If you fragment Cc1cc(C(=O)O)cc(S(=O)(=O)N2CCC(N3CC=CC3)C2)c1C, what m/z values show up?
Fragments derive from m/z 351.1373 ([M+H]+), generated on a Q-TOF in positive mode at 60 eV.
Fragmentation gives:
Tall: 149.060 [C9H9O2+] 121.065 [C8H9O+] 108.081 [C7H10N+] 103.054 [C8H7+] 94.065 [C6H8N+] 91.054 [C7H7+] 80.050 [C5H6N+] 77.039 [C6H5+] 68.050 [C4H6N+] | Medium: 109.076 [C6H9N2+] 106.066 [C7H8N+] 105.071 [C8H9+] 93.070 [C7H9+] 93.057 92.049 [C6H6N+] 81.058 [C5H7N+] 79.054 [C6H7+] 70.065 [C4H8N+] 67.054 [C5H7+] | Short: 96.081 [C6H10N+]
